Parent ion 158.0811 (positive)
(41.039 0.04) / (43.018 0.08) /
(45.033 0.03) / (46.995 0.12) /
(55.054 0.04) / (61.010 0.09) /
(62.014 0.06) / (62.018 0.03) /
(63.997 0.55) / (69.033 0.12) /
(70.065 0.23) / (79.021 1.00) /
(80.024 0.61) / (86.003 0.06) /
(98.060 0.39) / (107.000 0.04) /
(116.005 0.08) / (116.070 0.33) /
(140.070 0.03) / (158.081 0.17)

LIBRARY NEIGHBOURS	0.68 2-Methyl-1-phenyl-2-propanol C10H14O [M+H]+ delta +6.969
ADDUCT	[M+H]+
FORMULA	C7H11NO3
DIAGNOSTIC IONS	70.065 = pyrrolinium (proline/pyrrolidine immonium)
RDBE	3
SMILES	CC(=O)N1CCC(C(=O)O)C1
INSTRUMENT	Orbitrap ID-X, MSn scans merged into one pseudo-MS2
COLLISION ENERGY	merged NCE 20/30/40/60
